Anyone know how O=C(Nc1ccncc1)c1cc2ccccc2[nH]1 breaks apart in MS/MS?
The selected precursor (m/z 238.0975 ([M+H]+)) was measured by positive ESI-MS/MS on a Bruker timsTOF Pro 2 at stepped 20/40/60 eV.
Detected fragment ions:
strong (>30%): 95.0606 [C5H7N2+]
medium (5-30%): 78.0338 [C5H4N+] 89.0387 116.0498 [C8H6N+] 144.0451 [C9H6NO+]
weak (<5%): 121.0399 [C6H5N2O+] 238.0985 [C14H12N3O+]
